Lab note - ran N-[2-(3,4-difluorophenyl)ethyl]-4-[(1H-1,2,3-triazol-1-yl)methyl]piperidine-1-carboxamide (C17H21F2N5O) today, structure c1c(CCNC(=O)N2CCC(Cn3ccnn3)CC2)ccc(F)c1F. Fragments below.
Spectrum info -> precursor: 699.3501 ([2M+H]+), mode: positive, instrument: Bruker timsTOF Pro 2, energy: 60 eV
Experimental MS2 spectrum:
Mz: [69.070, 85.039, 96.082, 98.097, 137.105, 139.123, 167.132]
height: [2, 2, 4, 100, 2, 9, 5]
Ion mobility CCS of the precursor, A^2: 245.0
